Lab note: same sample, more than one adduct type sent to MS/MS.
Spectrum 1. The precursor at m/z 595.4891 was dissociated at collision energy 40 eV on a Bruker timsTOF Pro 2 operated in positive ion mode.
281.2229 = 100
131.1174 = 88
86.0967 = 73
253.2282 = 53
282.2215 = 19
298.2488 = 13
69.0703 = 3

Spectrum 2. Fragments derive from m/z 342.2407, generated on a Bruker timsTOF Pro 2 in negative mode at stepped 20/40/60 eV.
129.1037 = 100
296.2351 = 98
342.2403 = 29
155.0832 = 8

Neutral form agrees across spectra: 297.2409 from 595.4891 as [2M+H]+; 297.2425 from 342.2407 as [M+HCOO]-.
Question: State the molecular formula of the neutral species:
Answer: C16H31N3O2
Question: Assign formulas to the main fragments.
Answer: from the [M+HCOO]- precursor, 296.2351 C16H30N3O2-, 155.0832 C7H11N2O2-, 129.1037 C6H13N2O-
Question: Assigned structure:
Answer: C1CCCCCCC1CNC(=O)NC(C(N)=O)C(C)(C)C
